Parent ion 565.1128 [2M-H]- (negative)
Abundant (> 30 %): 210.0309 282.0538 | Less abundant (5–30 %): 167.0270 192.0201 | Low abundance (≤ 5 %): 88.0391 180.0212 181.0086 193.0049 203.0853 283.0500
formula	C13H14ClNO4
fragments	282.0538 C13H13ClNO4-, 210.0309 C10H9ClNO2-, 167.0270 C9H8ClO-
groups	carboxylic acid; amide; benzene ring; aryl chloride
smiles	O=C(O)CCNC(=O)C1COc2ccc(Cl)cc2C1
instrument	Bruker timsTOF Pro 2
collision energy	stepped 20/40/60 eV
ccs	226.4
